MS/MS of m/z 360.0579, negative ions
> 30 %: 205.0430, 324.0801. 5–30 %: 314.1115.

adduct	[M+Cl]-
candidate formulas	C17H15N3O2S (0.0 ppm), C11H14F3N3O5 (-0.2 ppm), C12H18F2NO5P (-1.7 ppm), C8H15F4N3O6 (-3.7 ppm), C19H16ClNO2 (+4.7 ppm); 31 CHNOPSFCl formulas within 5 ppm
formula	C17H15N3O2S
fragments	324.0801 C17H14N3O2S-
smiles	COc1ccc(-c2csc(NC(=O)Nc3ccccc3)n2)cc1
name	1-(4-(4-methoxyphenyl)thiazol-2-yl)-3-phenylurea
instrument	Orbitrap ID-X
collision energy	NCE 15%
